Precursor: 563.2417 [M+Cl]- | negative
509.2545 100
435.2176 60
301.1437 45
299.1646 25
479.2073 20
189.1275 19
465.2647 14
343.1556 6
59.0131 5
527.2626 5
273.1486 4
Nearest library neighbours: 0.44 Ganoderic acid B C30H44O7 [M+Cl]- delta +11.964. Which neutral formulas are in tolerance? C30H40O8 (0.0 ppm), C25H43F3O6S (-1.8 ppm), C24H33F5N8 (-4.8 ppm); 126 CHNOPSFCl formulas within 5 ppm. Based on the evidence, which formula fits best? C30H40O8. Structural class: Steroids and steroid derivatives. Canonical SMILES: OC1C(=O)C2=C(C(=O)CC3C(C)(C)C(=O)CCC23C)C2(C)C(=O)CC(C(C)CC(=O)CC(C)C(=O)O)C12C. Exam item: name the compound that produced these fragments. Deacetyl ganoderic acid F. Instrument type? Orbitrap ID-X, MSn scans merged into one pseudo-MS2. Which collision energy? NCE 15/20/40/60 merged.
